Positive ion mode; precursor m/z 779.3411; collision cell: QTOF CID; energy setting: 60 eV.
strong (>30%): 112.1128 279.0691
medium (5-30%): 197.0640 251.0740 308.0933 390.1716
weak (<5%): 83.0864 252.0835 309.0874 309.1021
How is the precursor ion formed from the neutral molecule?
[2M+H]+
Neutral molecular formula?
C19H21F2N5O2
Identify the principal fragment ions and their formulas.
279.0691 C12H9F2N4O2+, 251.0740 C11H9F2N4O+, 112.1128 C7H14N+
Compound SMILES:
C1C(=O)N(C2CCCCC2)CC1C(=O)Nc1nc(-c2c(F)cccc2F)n[nH]1
